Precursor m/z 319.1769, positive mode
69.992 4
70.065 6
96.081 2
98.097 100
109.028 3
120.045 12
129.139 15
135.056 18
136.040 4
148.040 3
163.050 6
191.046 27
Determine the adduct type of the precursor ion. [M+H]+. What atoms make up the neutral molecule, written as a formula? C16H22N4O3. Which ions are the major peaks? 191.046 C9H7N2O3+, 135.056 C7H7N2O+, 129.139 C7H17N2+, 120.045 C7H6NO+, 98.097 C6H12N+. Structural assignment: Cc1occc1-c1cc(NC(=O)N(C)C2CCN(C)CC2)no1. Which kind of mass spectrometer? Bruker timsTOF Pro 2. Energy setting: 40 eV. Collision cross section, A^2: 180.5.
